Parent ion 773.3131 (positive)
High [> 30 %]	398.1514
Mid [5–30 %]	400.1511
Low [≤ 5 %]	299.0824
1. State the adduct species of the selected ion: [2M+Na]+
2. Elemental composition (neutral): C19H25N3O3S
3. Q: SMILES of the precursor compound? CCC(C)NC(=O)N1CCN(S(=O)(=O)c2ccc3ccccc3c2)CC1
4. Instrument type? Bruker timsTOF Pro 2
5. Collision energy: stepped 20/40/60 eV
6. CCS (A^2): 276.2
